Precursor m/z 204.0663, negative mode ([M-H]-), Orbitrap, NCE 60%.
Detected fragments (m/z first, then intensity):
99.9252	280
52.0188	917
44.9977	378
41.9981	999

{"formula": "C11H11NO3", "smiles": "c1ccccc1C=CC(=O)NCC(=O)O", "name": "Cinnamoylglycine"}
